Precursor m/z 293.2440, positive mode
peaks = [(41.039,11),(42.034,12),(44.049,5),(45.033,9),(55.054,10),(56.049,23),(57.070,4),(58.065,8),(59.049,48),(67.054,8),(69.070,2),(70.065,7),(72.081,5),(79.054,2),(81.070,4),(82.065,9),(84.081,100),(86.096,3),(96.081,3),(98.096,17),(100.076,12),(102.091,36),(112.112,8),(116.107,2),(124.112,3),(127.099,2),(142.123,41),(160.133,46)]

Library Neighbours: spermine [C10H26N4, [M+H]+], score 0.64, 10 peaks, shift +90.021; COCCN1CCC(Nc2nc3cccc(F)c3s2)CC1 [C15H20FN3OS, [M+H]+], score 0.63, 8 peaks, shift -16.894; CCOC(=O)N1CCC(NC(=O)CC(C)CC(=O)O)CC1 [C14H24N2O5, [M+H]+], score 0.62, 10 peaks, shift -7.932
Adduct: [M+H]+
Formula: C14H32N2O4
Fragments: 160.133 C8H18NO2+, 84.081 C5H10N+, 59.049 C3H7O+
Class: Amines
Groups: alcohol; tertiary amine
Smiles: C(C(C)O)N(CCN(CC(C)O)CC(C)O)CC(C)O
Instrument: Orbitrap ID-X
Collision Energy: NCE 60%
